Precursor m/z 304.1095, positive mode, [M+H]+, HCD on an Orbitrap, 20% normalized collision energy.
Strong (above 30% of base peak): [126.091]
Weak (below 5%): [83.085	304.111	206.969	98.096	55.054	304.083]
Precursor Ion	C17H19ClNO2+
Formula	C17H18ClNO2
Name	1-chloro-2-naphthyl 1-azepanecarboxylate
Smiles	O=C(Oc1ccc2ccccc2c1Cl)N1CCCCCC1
